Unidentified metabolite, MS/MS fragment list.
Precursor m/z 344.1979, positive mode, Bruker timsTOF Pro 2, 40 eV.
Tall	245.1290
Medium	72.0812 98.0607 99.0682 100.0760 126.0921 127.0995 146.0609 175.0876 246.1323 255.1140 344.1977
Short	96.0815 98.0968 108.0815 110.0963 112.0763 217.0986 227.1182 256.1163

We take [M+H]+, so the intact neutral weighs 344.1979 - 1.0073 = 343.1906 Da.
Formula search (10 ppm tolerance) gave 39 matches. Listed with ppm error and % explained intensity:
C12H25N9OS +1.0 ppm, 93%
C19H25N3O3 +3.0 ppm, 94%
C13H26N7O2P +6.0 ppm, 93%
C12H22FN9O2 +7.5 ppm, 93%
Most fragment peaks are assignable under C19H25N3O3, so it is kept (+3.0 ppm, RDBE 9).
Observed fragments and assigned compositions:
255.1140 C15H15N2O2+, loss of C4H11NO
245.1290 C14H17N2O2+, loss of C5H9NO
175.0876 C10H11N2O+, loss of C9H15NO2
126.0921 C7H12NO+, loss of C12H14N2O2
98.0607 C5H8NO+, loss of C14H18N2O2
Structural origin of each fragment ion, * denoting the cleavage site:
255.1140 *C(=O)C1(*)CCCN(CCOc2cccc(C#N)c2)C1
245.1290 *C1(O)CCCN(CCOc2cccc(C#N)c2)C1
126.0921 *CCN1CCCC(*)(O)C1
98.0607 *C(=O)N1CCCC1
Identified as N#Cc1cccc(OCCN2CCCC(O)(C(=O)N3CCCC3)C2)c1 (molecular formula C19H25N3O3).
WARNING: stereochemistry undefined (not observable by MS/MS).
